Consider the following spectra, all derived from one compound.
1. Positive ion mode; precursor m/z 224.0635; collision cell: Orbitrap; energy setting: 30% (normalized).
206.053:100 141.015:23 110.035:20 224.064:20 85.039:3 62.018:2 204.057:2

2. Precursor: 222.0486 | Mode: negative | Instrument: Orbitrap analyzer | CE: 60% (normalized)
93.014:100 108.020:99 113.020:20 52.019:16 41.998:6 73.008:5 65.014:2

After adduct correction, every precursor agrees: 223.0562 from 224.0635 as [M+H]+; 223.0559 from 222.0486 as [M-H]-.
Best-fit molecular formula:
C10H7F2N3O
Write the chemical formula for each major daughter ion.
from the [M+H]+ precursor, 206.053 C10H6F2N3+, 141.015 C7H3F2O+, 110.035 C4H4N3O+
What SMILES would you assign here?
O=C(Nc1ccn[nH]1)c1c(F)cccc1F
Q: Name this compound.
CRAC intermediate 1
